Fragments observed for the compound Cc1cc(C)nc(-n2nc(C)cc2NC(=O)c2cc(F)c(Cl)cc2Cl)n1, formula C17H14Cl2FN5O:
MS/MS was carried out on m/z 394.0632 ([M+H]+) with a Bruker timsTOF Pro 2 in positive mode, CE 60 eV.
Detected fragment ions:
107.0600,5.4(C6H7N2+) 126.9742,2.8(C6HClF+) 127.9828,5.6(C6H2ClF+) 142.9454,5.3(C6HCl2+) 162.9516,79.0(C6H2Cl2F+) 163.0984,6.7 189.9622,8.4(C7H3Cl2FN+) 190.9466,100.0(C7H2Cl2FO+) 204.1231,3.1(C10H14N5+) 269.9994,14.2(C11H7Cl2FN3+)
Ion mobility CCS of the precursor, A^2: 188.0
